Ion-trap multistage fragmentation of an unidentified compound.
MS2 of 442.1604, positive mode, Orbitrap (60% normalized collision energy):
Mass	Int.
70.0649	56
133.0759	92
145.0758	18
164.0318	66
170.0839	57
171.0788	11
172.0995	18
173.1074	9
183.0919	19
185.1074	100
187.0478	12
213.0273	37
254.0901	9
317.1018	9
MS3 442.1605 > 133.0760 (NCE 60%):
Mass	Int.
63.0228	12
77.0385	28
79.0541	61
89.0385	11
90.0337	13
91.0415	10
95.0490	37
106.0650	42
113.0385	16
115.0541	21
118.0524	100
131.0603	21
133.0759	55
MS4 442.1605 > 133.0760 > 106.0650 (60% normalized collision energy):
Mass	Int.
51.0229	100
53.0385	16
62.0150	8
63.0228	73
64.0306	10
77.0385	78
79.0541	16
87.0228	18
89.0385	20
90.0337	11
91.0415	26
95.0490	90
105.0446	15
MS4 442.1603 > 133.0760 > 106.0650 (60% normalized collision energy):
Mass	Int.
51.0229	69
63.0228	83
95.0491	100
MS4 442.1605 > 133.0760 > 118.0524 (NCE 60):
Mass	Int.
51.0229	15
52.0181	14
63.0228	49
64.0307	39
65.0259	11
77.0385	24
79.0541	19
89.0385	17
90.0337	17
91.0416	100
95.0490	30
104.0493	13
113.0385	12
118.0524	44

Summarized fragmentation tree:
C21H19F3N7O+ -(C13H10F3N5O)-> C8H9N2+ -(CHN)-> C7H8N+
C21H19F3N7O+ -(C13H10F3N5O)-> C8H9N2+ -(CHN)-> C7H8N+
C21H19F3N7O+ -(C13H10F3N5O)-> C8H9N2+ -(CH3)-> C7H6N2+
Q: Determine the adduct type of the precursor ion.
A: [M+H]+
Q: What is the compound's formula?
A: C21H18F3N7O
Q: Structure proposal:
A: Cc1ccc2nc(C3CCCN3C(=O)c3cn(-c4ccc(C(F)(F)F)cn4)nn3)[nH]c2c1
